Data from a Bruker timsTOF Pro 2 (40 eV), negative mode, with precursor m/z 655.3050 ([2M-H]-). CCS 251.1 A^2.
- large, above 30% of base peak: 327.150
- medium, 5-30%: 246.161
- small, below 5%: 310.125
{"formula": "C14H24N4O3S", "precursor_ion": "C28H47N8O6S2-", "groups": "amide, sulfonamide, piperidine, pyrazole", "smiles": "CC(C)Cc1cc(C(=O)N2CCCC(CS(N)(=O)=O)C2)[nH]n1"}
